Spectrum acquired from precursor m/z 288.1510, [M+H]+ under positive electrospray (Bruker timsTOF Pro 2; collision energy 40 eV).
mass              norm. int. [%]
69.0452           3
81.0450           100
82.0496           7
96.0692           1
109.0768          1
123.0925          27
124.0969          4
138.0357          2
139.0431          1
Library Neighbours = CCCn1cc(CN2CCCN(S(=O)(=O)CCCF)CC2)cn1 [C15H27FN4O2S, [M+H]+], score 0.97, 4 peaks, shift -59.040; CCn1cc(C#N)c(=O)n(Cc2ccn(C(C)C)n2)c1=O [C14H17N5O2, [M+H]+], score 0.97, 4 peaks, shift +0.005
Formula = C16H18FN3O
Name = 4-fluoro-2-(prop-2-yn-1-yloxy)-N-{[1-(propan-2-yl)-1H-imidazol-2-yl]methyl}aniline
Smiles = C#CCOc1cc(F)ccc1NCc1nccn1C(C)C
